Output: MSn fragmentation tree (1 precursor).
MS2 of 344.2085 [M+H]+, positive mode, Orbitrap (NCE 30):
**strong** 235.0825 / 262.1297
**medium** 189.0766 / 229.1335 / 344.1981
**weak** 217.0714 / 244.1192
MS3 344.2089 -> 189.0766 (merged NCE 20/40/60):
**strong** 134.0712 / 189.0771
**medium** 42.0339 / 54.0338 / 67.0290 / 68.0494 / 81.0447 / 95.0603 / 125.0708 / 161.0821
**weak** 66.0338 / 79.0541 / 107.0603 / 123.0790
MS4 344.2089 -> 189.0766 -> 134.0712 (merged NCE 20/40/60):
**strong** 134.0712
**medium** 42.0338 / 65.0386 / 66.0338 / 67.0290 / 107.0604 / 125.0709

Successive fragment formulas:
C18H26N5O2+ -(C9H17NO)-> C9H9N4O+ -(C2HNO)-> C7H8N3+
1. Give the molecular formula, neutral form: C18H25N5O2
2. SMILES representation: CCN(C(=O)c1cc(=O)n(-c2nc(C)cc(C)n2)[nH]1)C1CCCCC1
